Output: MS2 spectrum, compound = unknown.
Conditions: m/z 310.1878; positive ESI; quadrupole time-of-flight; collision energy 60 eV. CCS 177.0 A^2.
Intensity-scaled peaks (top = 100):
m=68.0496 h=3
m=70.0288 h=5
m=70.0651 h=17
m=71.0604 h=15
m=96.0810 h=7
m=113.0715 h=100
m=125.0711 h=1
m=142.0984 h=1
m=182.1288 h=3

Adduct [M+H]+ -> M = 310.1878 - 1.0073 = 309.1805 Da
Filtering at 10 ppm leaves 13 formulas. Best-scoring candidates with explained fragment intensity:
C14H23N5O3 +1.4 ppm, 100%
C12H25F2N5S +2.1 ppm, 98%
C12H20FN9 -6.6 ppm, 99%
C12H22F3N5O +9.3 ppm, 100%
Parsimony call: C14H23N5O3 (+1.4 ppm, RDBE 6) beats C12H22F3N5O, which covers the fragments equally but needs more heteroatom kinds.
Main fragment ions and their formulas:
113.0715 C5H9N2O+, loss of C9H15N3O2
96.0810 C6H10N+, loss of C8H14N4O3
71.0604 C3H7N2+, loss of C11H17N3O3
70.0651 C4H8N+, loss of C10H16N4O3; pyrrolinium (proline/pyrrolidine immonium)
70.0288 C3H4NO+, loss of C11H20N4O2
68.0496 C4H6N+, loss of C10H18N4O3
Everything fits CCn1cc(OC2CN(CCN3CCNC3=O)CC2O)cn1, a C14H23N5O3 molecule.
